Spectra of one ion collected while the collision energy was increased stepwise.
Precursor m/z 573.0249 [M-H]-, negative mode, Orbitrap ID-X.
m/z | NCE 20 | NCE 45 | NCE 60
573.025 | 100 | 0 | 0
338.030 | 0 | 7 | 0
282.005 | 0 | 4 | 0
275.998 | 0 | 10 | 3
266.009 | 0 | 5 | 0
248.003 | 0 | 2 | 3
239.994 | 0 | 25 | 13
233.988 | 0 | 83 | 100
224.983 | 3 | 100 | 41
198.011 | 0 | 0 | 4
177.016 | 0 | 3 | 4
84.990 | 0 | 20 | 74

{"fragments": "84.990 CF3O-", "formula": "C24H19Cl2F3N2O5S", "smiles": "c1cc(S(=O)(=O)NC2COCC(n3c4ccc(Cl)cc4c4cc(Cl)ccc43)C2O)ccc1OC(F)(F)F", "name": "Anticancer agent 7"}
